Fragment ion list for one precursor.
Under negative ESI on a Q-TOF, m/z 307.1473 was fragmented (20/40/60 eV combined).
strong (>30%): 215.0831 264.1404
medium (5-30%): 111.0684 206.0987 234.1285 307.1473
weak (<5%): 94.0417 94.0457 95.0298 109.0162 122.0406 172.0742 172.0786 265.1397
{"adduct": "[M-H]-", "neutral_losses": "CHNO (isocyanic acid) to 264.1404", "formula": "C16H21FN2O3", "smiles": "CCC1CC(C(=O)NC(C(N)=O)c2ccc(F)cc2)CCO1"}
